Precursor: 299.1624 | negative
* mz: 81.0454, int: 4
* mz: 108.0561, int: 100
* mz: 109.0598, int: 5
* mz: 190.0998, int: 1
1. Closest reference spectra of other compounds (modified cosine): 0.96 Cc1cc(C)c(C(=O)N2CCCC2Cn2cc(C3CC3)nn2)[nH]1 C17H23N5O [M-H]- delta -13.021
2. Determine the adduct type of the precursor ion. [M-H]-
3. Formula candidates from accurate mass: C15H20N6O (-0.6 ppm), C20H22F2 (+2.4 ppm), C12H26F2N2O2S (+4.6 ppm), C17H26F2S (-8.8 ppm), C19H24O3 (-9.6 ppm); 22 CHNOPSFCl formulas within 10 ppm
4. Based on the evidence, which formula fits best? C15H20N6O
5. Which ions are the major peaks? 108.0561 C5H6N3-, 81.0454 C4H5N2-
6. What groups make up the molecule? amide, pyrrolidine, pyrazole
7. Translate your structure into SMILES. Cc1cc(C(=O)N2CCCC2Cn2cc(C3CC3)nn2)[nH]n1
8. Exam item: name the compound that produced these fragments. 4-cyclopropyl-1-{[(2S)-1-(3-methyl-1H-pyrazole-5-carbonyl)pyrrolidin-2-yl]methyl}-1H-1,2,3-triazole
9. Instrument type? Bruker timsTOF Pro 2
10. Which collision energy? 40 eV
11. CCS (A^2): 197.9
